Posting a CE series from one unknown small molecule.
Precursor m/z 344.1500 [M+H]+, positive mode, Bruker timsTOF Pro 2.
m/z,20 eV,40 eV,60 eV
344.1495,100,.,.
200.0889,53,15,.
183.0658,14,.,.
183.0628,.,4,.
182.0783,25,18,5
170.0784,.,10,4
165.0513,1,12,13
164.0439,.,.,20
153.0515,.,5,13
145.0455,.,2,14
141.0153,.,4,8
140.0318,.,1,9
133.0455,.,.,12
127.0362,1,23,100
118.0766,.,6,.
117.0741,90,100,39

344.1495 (C17H24F2NO2S+) dominates at low energy and 127.0362 (C7H5F2+) at high energy.
1. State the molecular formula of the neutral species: C17H23F2NO2S
2. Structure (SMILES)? CCSC(C(=O)NC1CCOC1c1ccc(F)c(F)c1)C(C)C
3. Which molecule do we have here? rac-N-[(2R,3S)-2-(3,4-difluorophenyl)oxolan-3-yl]-2-(ethylsulfanyl)-3-methylbutanamide
